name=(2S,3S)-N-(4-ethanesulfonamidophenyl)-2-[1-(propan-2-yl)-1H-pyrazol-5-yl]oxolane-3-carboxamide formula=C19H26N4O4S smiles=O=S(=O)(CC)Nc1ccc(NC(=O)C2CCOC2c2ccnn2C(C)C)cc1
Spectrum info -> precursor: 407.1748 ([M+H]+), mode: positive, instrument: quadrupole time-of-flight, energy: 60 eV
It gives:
81.0447 379 C4H5N2+
92.0496 330 C6H6N+
94.0652 353 C6H8N+
107.0605 223 C6H7N2+
119.0606 853 C7H7N2+
121.0765 999 C7H9N2+
147.0560 189 C8H7N2O+
186.0846 289
